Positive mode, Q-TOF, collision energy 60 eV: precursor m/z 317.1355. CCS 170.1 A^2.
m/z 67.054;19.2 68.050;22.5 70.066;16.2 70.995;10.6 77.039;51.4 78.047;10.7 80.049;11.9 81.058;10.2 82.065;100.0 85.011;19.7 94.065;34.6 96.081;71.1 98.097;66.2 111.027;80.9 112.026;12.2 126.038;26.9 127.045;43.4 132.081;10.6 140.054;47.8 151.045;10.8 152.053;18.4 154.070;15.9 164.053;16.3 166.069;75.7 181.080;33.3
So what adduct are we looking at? [M+H]+
Based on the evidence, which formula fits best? C14H24N2O2S2
Elemental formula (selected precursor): C14H25N2O2S2+
Assign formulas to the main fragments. 166.069 C9H12NS+, 111.027 C6H7S+, 98.097 C6H12N+, 96.081 C6H10N+, 82.065 C5H8N+
Which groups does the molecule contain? sulfone; tertiary amine; thiazole
Predicted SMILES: CCc1nc2c(s1)C(N(C)CCS(=O)(=O)CC)CCC2
